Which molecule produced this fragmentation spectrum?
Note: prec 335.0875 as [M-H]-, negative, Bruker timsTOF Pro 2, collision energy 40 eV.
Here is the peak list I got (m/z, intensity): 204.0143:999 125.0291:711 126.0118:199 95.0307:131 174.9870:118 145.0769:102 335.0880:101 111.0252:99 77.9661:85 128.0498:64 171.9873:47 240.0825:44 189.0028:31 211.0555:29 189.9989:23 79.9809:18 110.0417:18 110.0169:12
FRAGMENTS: 204.0143 C7H7FNO3S-, 174.9870 C6H4FO3S-, 145.0769 C9H9N2-, 111.0252 C6H4FO-, 95.0307 C6H4F-
FORMULA: C16H17FN2O3S
RDBE: 9
SMILES: COc1ccc(F)cc1S(=O)(=O)NC1Cc2ccccc2C1N
NAME: N-[(1R,2R)-1-amino-2,3-dihydro-1H-inden-2-yl]-5-fluoro-2-methoxybenzene-1-sulfonamide
